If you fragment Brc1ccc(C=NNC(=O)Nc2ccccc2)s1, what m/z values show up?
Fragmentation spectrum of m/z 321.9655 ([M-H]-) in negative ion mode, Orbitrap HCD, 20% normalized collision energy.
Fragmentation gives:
mass/charge  Relative
78.9183      74
123.0016     100
202.9275     72
321.9648     3
